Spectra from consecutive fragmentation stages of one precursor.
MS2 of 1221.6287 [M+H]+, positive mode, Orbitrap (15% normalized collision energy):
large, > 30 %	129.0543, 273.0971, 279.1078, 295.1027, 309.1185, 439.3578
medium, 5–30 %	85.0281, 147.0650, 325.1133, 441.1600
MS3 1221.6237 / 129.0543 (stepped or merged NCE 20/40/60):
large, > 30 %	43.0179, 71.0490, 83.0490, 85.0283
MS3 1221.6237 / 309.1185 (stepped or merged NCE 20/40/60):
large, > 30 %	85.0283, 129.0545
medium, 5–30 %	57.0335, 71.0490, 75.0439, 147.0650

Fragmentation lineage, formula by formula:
C59H97O26+, minus C53H88O23 gives C6H9O3+
C59H97O26+, minus C47H76O17 gives C12H21O9+
Q: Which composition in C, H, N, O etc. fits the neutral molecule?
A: C59H96O26
Q: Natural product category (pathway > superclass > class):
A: Terpenoids > Triterpenoids > Oleanane triterpenoids
Q: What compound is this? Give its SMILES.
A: CC1OC(OC2C(CO)OC(OCC3OC(OC(=O)C45CCC(C)(C)CC4C4=CCC6C7(C)CCC(OC8OCC(O)C(O)C8OC8OC(CO)C(O)C(O)C8O)C(C)(C)C7CCC6(C)C4(C)CC5)C(O)C(O)C3O)C(O)C2O)C(O)C(O)C1O
Q: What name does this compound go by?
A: Ciwujianoside A1
